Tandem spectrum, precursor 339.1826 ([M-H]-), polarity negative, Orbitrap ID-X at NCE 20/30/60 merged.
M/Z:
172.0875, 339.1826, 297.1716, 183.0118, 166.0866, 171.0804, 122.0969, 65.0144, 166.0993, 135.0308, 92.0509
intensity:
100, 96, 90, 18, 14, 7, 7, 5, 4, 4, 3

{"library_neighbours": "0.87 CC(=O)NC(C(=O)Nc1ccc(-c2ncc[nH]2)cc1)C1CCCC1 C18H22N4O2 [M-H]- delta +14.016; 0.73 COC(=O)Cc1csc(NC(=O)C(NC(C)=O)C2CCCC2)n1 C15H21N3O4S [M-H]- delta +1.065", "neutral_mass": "340.1899", "formula": "C19H24N4O2", "precursor_ion": "C19H23N4O2-", "fragments": "297.1716 C17H21N4O-, 172.0875 C10H10N3-, 166.0866 C9H12NO2-, 122.0969 C8H12N-, 65.0144 C3HN2-", "neutral_losses": "C2H2O (ketene) to 297.1716", "smiles": "CC(=O)NC1(C(=O)Nc2cc(C)n(-c3ccccc3)n2)CCCCC1"}
